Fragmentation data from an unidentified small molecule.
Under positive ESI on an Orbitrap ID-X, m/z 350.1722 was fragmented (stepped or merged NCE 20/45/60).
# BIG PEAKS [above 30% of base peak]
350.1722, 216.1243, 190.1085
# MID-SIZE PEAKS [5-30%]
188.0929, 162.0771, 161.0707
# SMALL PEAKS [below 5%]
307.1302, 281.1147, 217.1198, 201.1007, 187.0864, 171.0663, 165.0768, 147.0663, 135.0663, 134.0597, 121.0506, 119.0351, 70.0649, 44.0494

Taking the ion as [M+H]+, the neutral mass is 350.1722 - 1.0073 = 349.1649 Da.
How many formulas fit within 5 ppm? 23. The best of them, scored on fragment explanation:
C18H19N7O -0.5 ppm, 100%
C13H19F4N7 +3.2 ppm, 64%
C15H20FN7O2 -3.8 ppm, 99%
Assigned: C18H19N7O; ppm error -0.5; rings + double bonds 13.
Subformula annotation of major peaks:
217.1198 C10H13N6+, loss of C8H7NO
216.1243 C11H14N5+, loss of C7H6N2O
190.1085 C9H12N5+, loss of C9H8N2O
188.0929 C9H10N5+, loss of C9H10N2O
162.0771 C7H8N5+, loss of C11H12N2O
161.0707 C9H9N2O+, loss of C9H11N5
135.0663 C6H7N4+, loss of C12H13N3O
Everything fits CCn1cnc2c(N3CCN(c4nc5ccccc5o4)CC3)ncnc21, a C18H19N7O molecule.
